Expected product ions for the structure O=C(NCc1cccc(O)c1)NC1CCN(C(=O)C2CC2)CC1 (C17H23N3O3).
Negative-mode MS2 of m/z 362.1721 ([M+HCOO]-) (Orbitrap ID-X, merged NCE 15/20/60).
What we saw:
peak_mz	Abund	Annotation
316.1668	100	C17H22N3O3-
148.0398	5	C8H6NO2-
122.0606	43	C7H8NO-
120.0449	7	C7H6NO-
106.0419	3
95.0497	2	C6H7O-
93.0340	3	C6H5O-
84.0449	4	C4H6NO-
44.9977	15
41.9981	5	CNO-
